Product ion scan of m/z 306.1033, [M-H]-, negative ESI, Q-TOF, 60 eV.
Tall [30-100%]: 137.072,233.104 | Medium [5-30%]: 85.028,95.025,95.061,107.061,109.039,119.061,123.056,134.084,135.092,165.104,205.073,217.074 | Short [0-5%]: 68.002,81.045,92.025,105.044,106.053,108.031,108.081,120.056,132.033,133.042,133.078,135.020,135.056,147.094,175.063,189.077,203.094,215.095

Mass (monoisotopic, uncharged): 307.1103
Formula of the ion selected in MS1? C13H16N5O2S-
m/z 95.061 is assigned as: C5H7N2-
Mass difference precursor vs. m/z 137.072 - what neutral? C6H7N3OS
Which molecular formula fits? C13H17N5O2S
Enter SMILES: n1cc(C2OCCC2C(=O)Nc2nnc(C)s2)cn1CC
Name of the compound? (2S,3S)-2-(1-ethyl-1H-pyrazol-4-yl)-N-(5-methyl-1,3,4-thiadiazol-2-yl)oxolane-3-carboxamide
